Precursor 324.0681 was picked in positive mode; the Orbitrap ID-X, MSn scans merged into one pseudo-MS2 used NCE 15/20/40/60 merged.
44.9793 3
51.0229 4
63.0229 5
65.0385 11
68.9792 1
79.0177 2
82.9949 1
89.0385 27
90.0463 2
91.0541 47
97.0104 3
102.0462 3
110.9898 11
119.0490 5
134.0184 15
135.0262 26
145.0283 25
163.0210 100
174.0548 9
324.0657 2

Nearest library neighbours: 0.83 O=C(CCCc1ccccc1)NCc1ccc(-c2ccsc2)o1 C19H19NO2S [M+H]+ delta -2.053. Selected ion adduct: [M+H]+. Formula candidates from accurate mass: C19H6FN5 (+0.3 ppm), C9H19ClFNO6S (+0.8 ppm), C18H13NO3S (-2.4 ppm), C11H19ClN3O2PS (-4.9 ppm); 40 CHNOPSFCl formulas within 5 ppm. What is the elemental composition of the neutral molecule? C18H13NO3S. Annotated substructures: amide; benzene ring; furan; thiophene. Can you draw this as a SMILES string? O=C(NCc1cc(-c2ccco2)cs1)c1cc2ccccc2o1.
